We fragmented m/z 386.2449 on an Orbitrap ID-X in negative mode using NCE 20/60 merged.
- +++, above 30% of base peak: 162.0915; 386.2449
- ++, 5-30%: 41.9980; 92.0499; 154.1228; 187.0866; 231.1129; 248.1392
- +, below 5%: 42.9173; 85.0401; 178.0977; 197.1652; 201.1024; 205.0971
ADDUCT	[M-H]-
NEUTRAL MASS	387.2522
PRECURSOR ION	C22H32N3O3-
FRAGMENTS	248.1392 C13H18N3O2-; 162.0915 C10H12NO-; 154.1228 C9H16NO-; 92.0499 C6H6N-; 41.9980 CNO-
DIAGNOSTIC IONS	41.9980 = cyanate
FORMULA	C22H33N3O3
RDBE	8
GROUPS	amide, benzene ring
SMILES	c1cc(NC(=O)C(C)C)ccc1C(=O)NCCNC(=O)CCC1CCCCC1
